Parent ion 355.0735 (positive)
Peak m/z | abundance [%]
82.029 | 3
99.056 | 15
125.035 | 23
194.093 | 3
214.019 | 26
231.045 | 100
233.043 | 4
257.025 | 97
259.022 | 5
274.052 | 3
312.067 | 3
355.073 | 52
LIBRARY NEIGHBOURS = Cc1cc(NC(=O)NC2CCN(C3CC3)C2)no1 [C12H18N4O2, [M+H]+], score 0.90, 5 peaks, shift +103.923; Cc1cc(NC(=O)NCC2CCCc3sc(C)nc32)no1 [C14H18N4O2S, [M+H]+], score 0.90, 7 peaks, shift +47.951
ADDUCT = [M+H]+
CANDIDATE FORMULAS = C15H16Cl2N4O2 (+3.4 ppm), C9H16FN6O4PS (-3.7 ppm), C16H8F2N6O2 (-4.1 ppm); 140 CHNOPSFCl formulas within 10 ppm
FORMULA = C15H16Cl2N4O2
GROUPS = aniline nitrogen, urea, benzene ring, pyrrolidine, aryl chloride
SMILES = N(C(=O)NC1CCN(c2ccc(Cl)cc2Cl)C1)c1cc(C)no1
INSTRUMENT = Bruker timsTOF Pro 2
COLLISION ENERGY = 20 eV
CCS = 183.6
